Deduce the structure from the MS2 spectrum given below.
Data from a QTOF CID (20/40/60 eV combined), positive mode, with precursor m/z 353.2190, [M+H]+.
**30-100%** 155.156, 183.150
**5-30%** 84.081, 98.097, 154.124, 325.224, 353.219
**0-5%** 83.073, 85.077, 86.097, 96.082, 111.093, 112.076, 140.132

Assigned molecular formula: C17H28N4O4
Annotation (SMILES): CCCN1CCN(Cc2nnc(C3(OC)CCOC3)o2)C(C)(C)C1=O
